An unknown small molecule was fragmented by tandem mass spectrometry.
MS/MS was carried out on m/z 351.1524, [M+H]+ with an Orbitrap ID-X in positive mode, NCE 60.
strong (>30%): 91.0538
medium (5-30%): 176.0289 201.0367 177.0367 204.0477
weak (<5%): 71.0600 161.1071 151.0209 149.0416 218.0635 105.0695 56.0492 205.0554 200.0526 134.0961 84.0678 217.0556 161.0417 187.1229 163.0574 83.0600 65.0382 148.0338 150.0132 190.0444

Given [M+H]+, one obtains M = 351.1524 - 1.0073 = 350.1451 Da.
Elemental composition C21H22N2OS (-0.5 ppm, RDBE 12), picked from 35 formulas within 5 ppm.
What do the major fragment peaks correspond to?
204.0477 C11H10NOS+, loss of C10H13N
201.0367 C12H9OS+, loss of C9H14N2
177.0367 C10H9OS+, loss of C11H14N2
176.0289 C10H8OS+, loss of C11H15N2
161.1071 C10H13N2+, loss of C11H10OS
91.0538 C7H7+, loss of C14H16N2OS; benzyl/tropylium
These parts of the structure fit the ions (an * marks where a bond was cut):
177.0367 *c1csc2ccc(C)cc2c1=O
176.0289 *c1csc2ccc(C)cc2c1=O
91.0538 *Cc1ccccc1
Identified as Cc1ccc2scc(N3CCN(Cc4ccccc4)CC3)c(=O)c2c1 (molecular formula C21H22N2OS).
